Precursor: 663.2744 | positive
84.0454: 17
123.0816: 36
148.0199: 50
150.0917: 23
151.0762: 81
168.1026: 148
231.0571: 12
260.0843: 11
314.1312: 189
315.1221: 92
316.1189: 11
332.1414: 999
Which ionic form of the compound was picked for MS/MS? [2M+H]+. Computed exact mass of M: 331.1332. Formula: C17H18FN3O3. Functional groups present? amide; lactam; nitrile; benzene ring; aryl fluoride. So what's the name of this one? 3-cyano-4-fluoro-N-[(2S,3S)-6-oxo-2-(oxolan-2-yl)piperidin-3-yl]benzamide. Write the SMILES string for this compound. N#Cc1cc(C(=O)NC2CCC(=O)NC2C2CCCO2)ccc1F. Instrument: Bruker timsTOF Pro 2. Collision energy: 40 eV. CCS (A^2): 245.5.
